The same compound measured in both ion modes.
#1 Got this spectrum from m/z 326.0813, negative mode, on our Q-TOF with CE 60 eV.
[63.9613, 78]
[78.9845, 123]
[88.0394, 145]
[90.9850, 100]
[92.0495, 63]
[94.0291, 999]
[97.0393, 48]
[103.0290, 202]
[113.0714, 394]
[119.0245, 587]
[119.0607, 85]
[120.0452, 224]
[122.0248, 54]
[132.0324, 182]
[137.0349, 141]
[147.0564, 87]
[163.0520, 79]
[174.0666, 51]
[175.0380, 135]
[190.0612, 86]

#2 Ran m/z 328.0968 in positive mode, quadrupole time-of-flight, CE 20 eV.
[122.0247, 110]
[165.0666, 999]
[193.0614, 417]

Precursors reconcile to 327.0886 from 326.0813 as [M-H]-; 327.0895 from 328.0968 as [M+H]+.
What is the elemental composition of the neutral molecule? C13H17N3O5S. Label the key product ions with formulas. from the [M-H]- precursor, 137.0349 C6H5N2O2-; 119.0245 C6H3N2O-; 113.0714 C5H9N2O-; 103.0290 C6H3N2-; 94.0291 C5H4NO-. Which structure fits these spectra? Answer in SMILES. CC(NC(=O)c1cccnc1O)C(=O)N1CCS(=O)(=O)CC1.
